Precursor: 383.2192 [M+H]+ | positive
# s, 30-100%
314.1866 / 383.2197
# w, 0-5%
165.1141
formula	C20H26N6O2
smiles	O=C(CN1CCCCC1c1nc[nH]n1)NCc1cccc(C(=O)NC2CC2)c1
instrument	Bruker timsTOF Pro 2
collision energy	20 eV
ccs	193.1
